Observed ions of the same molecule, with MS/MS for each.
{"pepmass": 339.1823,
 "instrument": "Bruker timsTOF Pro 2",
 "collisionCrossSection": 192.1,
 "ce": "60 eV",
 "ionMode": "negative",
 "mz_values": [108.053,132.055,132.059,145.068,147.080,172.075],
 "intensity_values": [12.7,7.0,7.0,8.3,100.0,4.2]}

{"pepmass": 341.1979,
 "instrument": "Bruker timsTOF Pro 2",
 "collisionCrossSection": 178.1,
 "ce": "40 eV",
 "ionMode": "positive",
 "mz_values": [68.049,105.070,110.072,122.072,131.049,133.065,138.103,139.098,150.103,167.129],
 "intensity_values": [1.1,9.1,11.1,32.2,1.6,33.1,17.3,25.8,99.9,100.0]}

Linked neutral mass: 340.1896 from 339.1823 as [M-H]-, 340.1906 from 341.1979 as [M+H]+
Q: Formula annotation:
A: C19H24N4O2
Q: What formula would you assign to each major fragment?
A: from the [M-H]- precursor, 147.080 C10H11O-; 145.068 C10H9O-; 132.059 C7H6N3-; 132.055 C7H6N3-
Q: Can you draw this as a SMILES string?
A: Cn1c(CNC(=O)CC2CCOc3ccccc32)nnc1C1CCC1
